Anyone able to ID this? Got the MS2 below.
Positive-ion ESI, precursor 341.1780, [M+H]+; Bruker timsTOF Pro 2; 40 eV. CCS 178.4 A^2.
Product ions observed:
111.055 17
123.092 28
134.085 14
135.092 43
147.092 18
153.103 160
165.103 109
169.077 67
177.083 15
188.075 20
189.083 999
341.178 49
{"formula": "C19H21FN4O", "name": "8-fluoro-2-methyl-N-{[(2R,3S)-2-(1-methyl-1H-imidazol-2-yl)oxolan-3-yl]methyl}quinolin-4-amine", "smiles": "Cc1cc(NCC2CCOC2c2nccn2C)c2cccc(F)c2n1"}
